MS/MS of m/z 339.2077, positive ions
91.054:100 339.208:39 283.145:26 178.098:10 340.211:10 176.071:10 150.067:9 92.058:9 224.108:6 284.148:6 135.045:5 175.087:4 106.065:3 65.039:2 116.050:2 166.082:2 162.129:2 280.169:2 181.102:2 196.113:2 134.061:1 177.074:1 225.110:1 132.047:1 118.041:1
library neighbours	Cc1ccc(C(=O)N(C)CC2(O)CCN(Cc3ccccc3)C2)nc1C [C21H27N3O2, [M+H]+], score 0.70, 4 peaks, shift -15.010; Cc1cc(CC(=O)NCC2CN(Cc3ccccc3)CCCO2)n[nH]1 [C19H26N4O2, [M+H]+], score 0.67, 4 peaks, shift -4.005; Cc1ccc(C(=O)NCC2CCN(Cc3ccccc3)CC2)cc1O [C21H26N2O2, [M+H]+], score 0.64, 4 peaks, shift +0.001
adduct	[M+H]+
neutral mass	338.1994
candidate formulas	C21H26N2O2 (+2.9 ppm), C13H31ClN6S (-4.5 ppm), C16H27ClN6 (+5.5 ppm), C26H26 (-9.0 ppm); 29 CHNOPSFCl formulas within 10 ppm
formula	C21H26N2O2
fragments	283.145 C17H19N2O2+, 224.108 C15H14NO+, 176.071 C10H10NO2+, 175.087 C10H11N2O+, 106.065 C7H8N+, 91.054 C7H7+
smiles	CCC(C)N(Cc1ccccc1)C(=O)c1ccc(CNC(C)=O)cc1
instrument	Bruker timsTOF Pro 2
collision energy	20/40/60 eV combined
ccs	184.9
